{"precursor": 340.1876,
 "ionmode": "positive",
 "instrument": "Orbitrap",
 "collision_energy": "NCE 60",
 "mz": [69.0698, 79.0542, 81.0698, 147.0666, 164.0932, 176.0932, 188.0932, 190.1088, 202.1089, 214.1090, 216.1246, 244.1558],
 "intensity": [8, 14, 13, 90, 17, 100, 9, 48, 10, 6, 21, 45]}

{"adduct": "[M+H]+", "formula": "C17H21N7O", "smiles": "Cc1nc(N2CCC(Cn3cnccc3=O)CC2)c2cnn(C)c2n1", "name": "3-[(1-{1,6-dimethyl-1H-pyrazolo[3,4-d]pyrimidin-4-yl}piperidin-4-yl)methyl]-3,4-dihydropyrimidin-4-one"}
